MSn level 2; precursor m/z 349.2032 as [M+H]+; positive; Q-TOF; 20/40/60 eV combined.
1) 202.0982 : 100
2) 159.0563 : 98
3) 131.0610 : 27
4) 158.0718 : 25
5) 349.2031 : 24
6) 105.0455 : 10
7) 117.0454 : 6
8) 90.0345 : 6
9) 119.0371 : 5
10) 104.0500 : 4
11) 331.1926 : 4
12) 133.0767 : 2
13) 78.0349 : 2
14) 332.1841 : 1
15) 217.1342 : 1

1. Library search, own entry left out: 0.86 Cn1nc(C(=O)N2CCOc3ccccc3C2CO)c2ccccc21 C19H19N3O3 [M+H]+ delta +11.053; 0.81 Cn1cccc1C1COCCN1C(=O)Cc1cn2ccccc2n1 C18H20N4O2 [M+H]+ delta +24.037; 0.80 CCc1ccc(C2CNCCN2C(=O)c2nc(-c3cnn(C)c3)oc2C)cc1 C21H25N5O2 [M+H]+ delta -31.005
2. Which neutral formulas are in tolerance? C18H25FN4O2 (-0.7 ppm), C9H27F2N8O2P (-1.0 ppm), C15H29ClF4N2 (+1.1 ppm), C21H24N4O (+2.6 ppm), C12H27F3N4O4 (-7.2 ppm); 32 CHNOPSFCl formulas within 10 ppm
3. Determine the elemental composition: C21H24N4O
4. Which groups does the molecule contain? amide, secondary amine, benzene ring, pyridine, piperazine, imidazole
5. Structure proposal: CCc1ccc(C2CNCCN2C(=O)c2nc(C)n3ccccc23)cc1
6. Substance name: 2-(4-ethylphenyl)-1-{3-methylimidazo[1,5-a]pyridine-1-carbonyl}piperazine
